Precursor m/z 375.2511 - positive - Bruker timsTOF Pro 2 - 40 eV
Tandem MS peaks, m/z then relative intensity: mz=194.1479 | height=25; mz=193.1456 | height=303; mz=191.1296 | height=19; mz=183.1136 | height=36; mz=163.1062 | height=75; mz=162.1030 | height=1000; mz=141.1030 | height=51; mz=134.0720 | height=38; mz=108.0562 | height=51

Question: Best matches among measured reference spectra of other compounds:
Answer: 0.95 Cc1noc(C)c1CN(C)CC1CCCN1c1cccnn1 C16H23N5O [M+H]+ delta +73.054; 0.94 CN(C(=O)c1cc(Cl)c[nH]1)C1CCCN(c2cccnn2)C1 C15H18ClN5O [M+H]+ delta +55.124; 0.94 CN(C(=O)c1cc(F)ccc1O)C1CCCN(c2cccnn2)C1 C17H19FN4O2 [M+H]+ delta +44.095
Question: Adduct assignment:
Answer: [M+H]+
Question: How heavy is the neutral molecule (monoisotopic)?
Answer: 374.2430
Question: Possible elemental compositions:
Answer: C19H30N6O2 (+2.1 ppm), C21H36F2OS (-4.5 ppm), C23H34O4 (-5.0 ppm); 31 CHNOPSFCl formulas within 10 ppm
Question: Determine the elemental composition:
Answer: C19H30N6O2
Question: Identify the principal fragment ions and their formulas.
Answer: 193.1456 C10H17N4+, 162.1030 C9H12N3+, 141.1030 C7H13N2O+
Question: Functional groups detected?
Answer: amide; urea; piperidine
Question: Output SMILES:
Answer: CC(=O)N1CCCC(CNC(=O)N(C)C2CCCN(c3cccnn3)C2)C1
